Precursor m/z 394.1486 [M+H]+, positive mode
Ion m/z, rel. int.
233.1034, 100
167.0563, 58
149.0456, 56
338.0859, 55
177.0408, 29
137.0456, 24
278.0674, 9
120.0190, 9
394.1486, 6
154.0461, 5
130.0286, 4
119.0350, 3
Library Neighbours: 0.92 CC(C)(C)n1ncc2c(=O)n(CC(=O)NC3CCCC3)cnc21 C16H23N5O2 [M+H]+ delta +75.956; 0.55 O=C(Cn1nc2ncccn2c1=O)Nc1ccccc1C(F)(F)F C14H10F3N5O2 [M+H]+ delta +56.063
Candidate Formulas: C18H18F3N5O2 (+0.2 ppm), C23H21ClFN3 (+1.3 ppm), C17H23ClF3N3O2 (-4.5 ppm), C12H29ClN3O7P (-4.7 ppm), C20H27NO3S2 (-4.9 ppm); 60 CHNOPSFCl formulas within 5 ppm
Formula: C18H18F3N5O2
Fragments: 338.0859 C14H11F3N5O2+, 233.1034 C11H13N4O2+, 177.0408 C7H5N4O2+, 154.0461 C8H6F2N+, 149.0456 C6H5N4O+, 137.0456 C5H5N4O+, 130.0286 C8H4NO+, 120.0190 C5H2N3O+
Smiles: CC(C)(C)n1ncc2c(=O)n(CC(=O)Nc3ccccc3C(F)(F)F)cnc21
Instrument: Orbitrap ID-X
Collision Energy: NCE 15/20/60 merged
